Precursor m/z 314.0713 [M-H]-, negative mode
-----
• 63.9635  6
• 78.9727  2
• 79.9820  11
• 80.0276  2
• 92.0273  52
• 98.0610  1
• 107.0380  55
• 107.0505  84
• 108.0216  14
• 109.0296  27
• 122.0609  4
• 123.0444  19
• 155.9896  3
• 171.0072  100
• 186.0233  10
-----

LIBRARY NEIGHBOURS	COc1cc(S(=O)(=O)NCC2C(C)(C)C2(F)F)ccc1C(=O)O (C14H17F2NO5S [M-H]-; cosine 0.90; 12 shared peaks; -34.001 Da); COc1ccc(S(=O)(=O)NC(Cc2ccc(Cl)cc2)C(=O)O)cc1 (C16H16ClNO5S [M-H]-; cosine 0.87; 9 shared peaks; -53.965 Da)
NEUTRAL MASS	315.0777
CANDIDATE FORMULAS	C11H17ClF3N3S (+0.6 ppm), C14H19ClNO3P (-1.7 ppm), C13H17NO6S (+2.9 ppm), C11H14FN5O3S (-5.0 ppm), C11H15Cl2N7 (+6.3 ppm); 54 CHNOPSFCl formulas within 10 ppm
FORMULA	C13H17NO6S
FRAGMENTS	186.0233 C7H8NO3S-, 109.0296 C6H5O2-, 108.0216 C6H4O2-, 107.0505 C7H7O-, 107.0380 C6H5NO-, 92.0273 C6H4O-, 79.9820 H2NO2S-, 63.9635 O2S-
SMILES	COc1cccc(S(=O)(=O)N2CCC(OC)(C(=O)O)C2)c1
INSTRUMENT	Bruker timsTOF Pro 2
COLLISION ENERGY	60 eV
CCS	164.5
